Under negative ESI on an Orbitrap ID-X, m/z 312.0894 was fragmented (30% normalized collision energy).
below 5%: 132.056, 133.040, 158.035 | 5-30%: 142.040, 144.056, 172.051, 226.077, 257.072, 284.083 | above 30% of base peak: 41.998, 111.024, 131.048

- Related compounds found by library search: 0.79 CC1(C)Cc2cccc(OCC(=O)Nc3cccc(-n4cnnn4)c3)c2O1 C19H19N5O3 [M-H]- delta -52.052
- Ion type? [M-H]-
- What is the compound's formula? C15H12FN5O2
- What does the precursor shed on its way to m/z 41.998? C14H11FN4O
- SMILES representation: O=C(COc1ccc(F)cc1)Nc1ccc(-n2cnnn2)cc1
